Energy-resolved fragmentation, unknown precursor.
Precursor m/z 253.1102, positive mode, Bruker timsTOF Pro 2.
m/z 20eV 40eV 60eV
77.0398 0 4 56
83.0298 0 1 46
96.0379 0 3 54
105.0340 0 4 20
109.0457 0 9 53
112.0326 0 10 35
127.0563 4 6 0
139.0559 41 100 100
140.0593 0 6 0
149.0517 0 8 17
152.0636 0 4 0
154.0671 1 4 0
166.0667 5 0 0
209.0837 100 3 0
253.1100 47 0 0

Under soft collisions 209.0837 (C9H10FN4O+) leads; under hard collisions 139.0559 (C8H8FO+) leads.
Question: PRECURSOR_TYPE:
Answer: [M+H]+
Question: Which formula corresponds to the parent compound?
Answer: C11H13FN4O2
Question: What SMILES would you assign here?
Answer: COc1ccc(Cc2nnnn2CCO)cc1F
